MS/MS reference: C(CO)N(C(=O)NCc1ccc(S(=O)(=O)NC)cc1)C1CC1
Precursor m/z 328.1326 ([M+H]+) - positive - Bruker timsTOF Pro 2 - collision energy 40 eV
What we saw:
**High, >30%** 102.0917 [C5H12NO+] / 84.0813 [C5H10N+]
**Mid, 5-30%** 120.0811
CCS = 177.9
